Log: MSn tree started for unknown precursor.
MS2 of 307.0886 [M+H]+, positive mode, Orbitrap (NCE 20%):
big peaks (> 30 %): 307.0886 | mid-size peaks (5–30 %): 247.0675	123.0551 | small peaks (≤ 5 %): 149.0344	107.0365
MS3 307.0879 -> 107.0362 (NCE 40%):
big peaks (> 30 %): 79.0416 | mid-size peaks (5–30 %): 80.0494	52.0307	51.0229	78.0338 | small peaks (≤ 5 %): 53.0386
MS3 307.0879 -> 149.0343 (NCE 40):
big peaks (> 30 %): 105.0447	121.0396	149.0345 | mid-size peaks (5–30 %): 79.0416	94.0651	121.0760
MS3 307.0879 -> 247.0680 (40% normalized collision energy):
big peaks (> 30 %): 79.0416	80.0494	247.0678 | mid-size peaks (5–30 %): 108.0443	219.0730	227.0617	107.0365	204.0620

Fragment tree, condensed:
C15H13F2N2O3+ -(C9H8F2NO2)-> C6H5NO+
C15H13F2N2O3+ -(C2H4O2)-> C13H9F2N2O+
Formula: C15H12F2N2O3
Suggested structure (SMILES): O=C(O)CC(NC(=O)c1ccncc1)c1ccc(F)cc1F
